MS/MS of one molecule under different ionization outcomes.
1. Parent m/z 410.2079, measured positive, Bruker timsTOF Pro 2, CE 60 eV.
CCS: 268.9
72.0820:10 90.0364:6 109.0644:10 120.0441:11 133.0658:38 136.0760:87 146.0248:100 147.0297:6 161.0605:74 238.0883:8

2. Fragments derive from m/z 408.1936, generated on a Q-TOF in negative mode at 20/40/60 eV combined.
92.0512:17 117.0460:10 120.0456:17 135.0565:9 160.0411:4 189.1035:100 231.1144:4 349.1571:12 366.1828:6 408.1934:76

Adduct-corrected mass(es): 409.2006 from 410.2079 as [M+H]+, 409.2009 from 408.1936 as [M-H]-.
Question: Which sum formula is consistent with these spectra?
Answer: C23H27N3O4
Question: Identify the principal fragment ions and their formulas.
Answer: from the [M-H]- precursor, 349.1571 C21H21N2O3-; 189.1035 C11H13N2O-; 120.0456 C7H6NO-; 117.0460 C7H5N2-; 92.0512 C6H6N-
Question: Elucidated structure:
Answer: COc1ccc(C(CC(=O)Nc2ccccc2C(=O)N2CCCC2)NC(C)=O)cc1
Question: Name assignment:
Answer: 3-acetamido-3-(4-methoxyphenyl)-N-[2-(pyrrolidine-1-carbonyl)phenyl]propanamide
